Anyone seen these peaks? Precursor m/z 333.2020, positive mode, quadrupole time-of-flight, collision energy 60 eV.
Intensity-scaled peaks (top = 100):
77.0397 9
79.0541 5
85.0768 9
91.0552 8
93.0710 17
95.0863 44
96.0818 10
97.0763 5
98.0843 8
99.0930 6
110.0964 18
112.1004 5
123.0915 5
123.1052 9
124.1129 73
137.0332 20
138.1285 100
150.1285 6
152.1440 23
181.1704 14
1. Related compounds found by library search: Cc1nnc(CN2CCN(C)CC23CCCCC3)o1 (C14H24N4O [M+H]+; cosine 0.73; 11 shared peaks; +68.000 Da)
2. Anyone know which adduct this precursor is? [M+H]+
3. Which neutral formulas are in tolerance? C16H32N2OS2 (-2.7 ppm), C14H23F3N6 (+3.3 ppm), C16H29FN2O2S (+4.1 ppm), C16H24N6O2 (-4.1 ppm), C11H24N8O4 (+8.0 ppm); 27 CHNOPSFCl formulas within 10 ppm
4. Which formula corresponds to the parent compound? C14H23F3N6
5. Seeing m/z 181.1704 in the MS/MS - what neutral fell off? C3H3F3N4
6. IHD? 5
7. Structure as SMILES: CN1CCN(Cc2nnnn2CC(F)(F)F)C2(CCCCC2)C1
